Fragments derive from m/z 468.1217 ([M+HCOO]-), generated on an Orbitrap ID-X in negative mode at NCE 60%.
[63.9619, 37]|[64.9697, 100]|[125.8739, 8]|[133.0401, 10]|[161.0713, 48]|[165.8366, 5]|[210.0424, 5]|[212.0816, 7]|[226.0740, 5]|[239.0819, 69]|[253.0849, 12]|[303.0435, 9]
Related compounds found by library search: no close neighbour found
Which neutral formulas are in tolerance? C15H15F6N7O (-1.7 ppm), C14H25N5O6S2 (-2.7 ppm), C22H21N3O4S (-4.2 ppm), C15H15F2N9O4 (+4.7 ppm); 100 CHNOPSFCl formulas within 5 ppm
Formula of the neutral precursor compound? C22H21N3O4S
Functional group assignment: lactam, sulfonamide, benzene ring, pyridine
Structure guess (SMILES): CCN1C(=O)c2cc(S(=O)(=O)NCc3cccc(C)c3)ccc2Oc2cccnc21
